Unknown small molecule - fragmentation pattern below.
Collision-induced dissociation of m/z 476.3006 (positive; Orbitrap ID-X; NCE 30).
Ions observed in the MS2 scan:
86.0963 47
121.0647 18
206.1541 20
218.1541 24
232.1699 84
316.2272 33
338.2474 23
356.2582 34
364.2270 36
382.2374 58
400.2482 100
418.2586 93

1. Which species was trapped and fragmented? [M+H]+
2. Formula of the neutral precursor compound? C27H41NO6
3. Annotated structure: CC1=CC2C=C(C)C(C)C3C(CC(C)C)NC(=O)C23OC(=O)CC2OC(C)(C)OC2C(O)CC1
